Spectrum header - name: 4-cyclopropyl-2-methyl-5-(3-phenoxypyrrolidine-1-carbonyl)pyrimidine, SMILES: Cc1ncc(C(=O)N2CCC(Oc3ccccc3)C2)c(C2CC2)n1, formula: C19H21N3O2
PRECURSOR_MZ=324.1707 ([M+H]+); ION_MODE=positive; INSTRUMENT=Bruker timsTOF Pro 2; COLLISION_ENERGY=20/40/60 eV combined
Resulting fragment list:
92.050:29 94.066:32 122.061:56 133.076:58[C8H9N2+] 145.077:27[C9H9N2+] 161.072:137[C9H9N2O+] 163.087:147[C9H11N2O+] 190.098:141[C10H12N3O+] 203.106:43 230.130:49[C13H16N3O+] 324.173:999[C19H22N3O2+]
CCS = 177.2
